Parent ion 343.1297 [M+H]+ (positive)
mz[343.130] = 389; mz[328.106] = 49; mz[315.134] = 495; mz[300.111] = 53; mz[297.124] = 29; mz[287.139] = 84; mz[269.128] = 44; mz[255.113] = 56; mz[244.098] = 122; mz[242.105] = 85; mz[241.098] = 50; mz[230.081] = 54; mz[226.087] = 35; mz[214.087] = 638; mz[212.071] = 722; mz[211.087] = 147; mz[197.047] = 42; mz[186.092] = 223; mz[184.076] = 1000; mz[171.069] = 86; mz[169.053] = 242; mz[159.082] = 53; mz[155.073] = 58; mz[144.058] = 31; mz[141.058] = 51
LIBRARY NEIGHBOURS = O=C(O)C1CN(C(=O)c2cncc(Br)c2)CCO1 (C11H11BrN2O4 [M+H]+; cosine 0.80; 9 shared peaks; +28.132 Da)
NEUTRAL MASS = 342.1216
FORMULA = C18H18N2O5
PRECURSOR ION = C18H19N2O5+
FRAGMENTS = 315.134 C17H19N2O4+, 214.087 C13H12NO2+, 212.071 C13H10NO2+, 184.076 C12H10NO+, 169.053 C11H7NO+
GROUPS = carboxylic acid, amide, methoxy, benzene ring, pyridine, morpholine
SMILES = COc1ccc(-c2cncc(C(=O)N3CCOC(C(=O)O)C3)c2)cc1
NAME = 4-[5-(4-methoxyphenyl)pyridine-3-carbonyl]morpholine-2-carboxylic acid
INSTRUMENT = Bruker timsTOF Pro 2
COLLISION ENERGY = 40 eV
CCS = 185.3
